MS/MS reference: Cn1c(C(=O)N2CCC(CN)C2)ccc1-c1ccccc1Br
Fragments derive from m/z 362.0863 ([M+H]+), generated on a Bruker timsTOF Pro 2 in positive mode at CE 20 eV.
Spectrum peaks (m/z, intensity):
**ABUNDANT** 261.987
**LESS ABUNDANT** 127.087; 236.007; 362.087
